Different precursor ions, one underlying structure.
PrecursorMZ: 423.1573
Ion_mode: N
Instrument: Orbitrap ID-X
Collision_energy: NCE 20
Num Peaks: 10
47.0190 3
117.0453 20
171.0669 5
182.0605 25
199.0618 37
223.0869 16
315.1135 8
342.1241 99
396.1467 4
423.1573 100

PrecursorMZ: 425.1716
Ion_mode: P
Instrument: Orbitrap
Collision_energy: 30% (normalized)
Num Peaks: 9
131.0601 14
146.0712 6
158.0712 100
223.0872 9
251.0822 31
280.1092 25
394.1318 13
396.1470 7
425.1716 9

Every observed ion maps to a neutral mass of 424.1646 from 423.1573 as [M-H]-, 424.1643 from 425.1716 as [M+H]+.
Question: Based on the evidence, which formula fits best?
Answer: C24H20N6O2
Question: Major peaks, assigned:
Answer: from the [M+H]+ precursor, 394.1318 C23H16N5O2+; 280.1092 C16H14N3O2+; 251.0822 C15H11N2O2+; 223.0872 C14H11N2O+; 158.0712 C9H8N3+
Question: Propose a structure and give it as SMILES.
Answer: Cc1ccc(-c2cc(C(=O)NCc3nncn3-c3ccccc3)c3c(C)noc3n2)cc1
